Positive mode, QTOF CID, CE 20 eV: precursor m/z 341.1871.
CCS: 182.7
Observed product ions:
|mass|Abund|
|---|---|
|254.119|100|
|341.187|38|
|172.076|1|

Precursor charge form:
[M+H]+
Which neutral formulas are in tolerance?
C17H25FN2O4 (0.0 ppm), C20H24N2O3 (+3.3 ppm), C12H29ClN6OS (-4.1 ppm), C16H30ClFO4 (-5.4 ppm), C15H24F4N2O2 (+7.2 ppm); 41 CHNOPSFCl formulas within 10 ppm
Suggest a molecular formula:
C20H24N2O3
Composition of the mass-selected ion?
C20H25N2O3+
functional_groups:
amide; tertiary amine; benzene ring; morpholine; furan
Annotation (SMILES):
N1(CCN(C(=O)C2CC2c2ccco2)c2ccccc2)CCOCC1
